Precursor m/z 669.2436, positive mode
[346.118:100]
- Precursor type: [2M+Na]+
- Give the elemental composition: C18H17N3O3
- Which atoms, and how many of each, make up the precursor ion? C36H34N6NaO6+
- Instrument: Bruker timsTOF Pro 2
- Energy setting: 40 eV
- Collision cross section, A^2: 250.2
